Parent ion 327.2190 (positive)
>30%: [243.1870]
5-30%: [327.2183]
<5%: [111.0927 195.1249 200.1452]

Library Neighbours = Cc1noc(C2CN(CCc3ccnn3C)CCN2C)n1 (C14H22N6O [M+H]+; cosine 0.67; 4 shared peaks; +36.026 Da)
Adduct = [M+H]+
Neutral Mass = 326.2107
Candidate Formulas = C17H31N2O2P (-1.8 ppm), C9H27FN10S (-2.3 ppm), C19H26N4O (+3.3 ppm), C9H24F2N10O (+4.5 ppm), C11H30N6O3S (+5.3 ppm); 19 CHNOPSFCl formulas within 10 ppm
Formula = C19H26N4O
Fragments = 243.1870 C16H23N2+
Rdbe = 9
Groups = tertiary amine, benzene ring, piperazine
Smiles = Cc1noc(C2CN(CCC3CC3c3ccccc3)CCN2C)n1
Instrument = Bruker timsTOF Pro 2
Collision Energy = 20 eV
Ccs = 177.4
